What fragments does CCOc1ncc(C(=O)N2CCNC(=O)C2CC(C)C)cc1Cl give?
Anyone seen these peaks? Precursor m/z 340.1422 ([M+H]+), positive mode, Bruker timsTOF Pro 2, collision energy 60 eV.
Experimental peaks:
Peak m/z: 155.985; 127.990; 72.985; 199.027; 99.996
Rel. Int.: 100.0; 37.2; 19.0; 12.7; 7.1
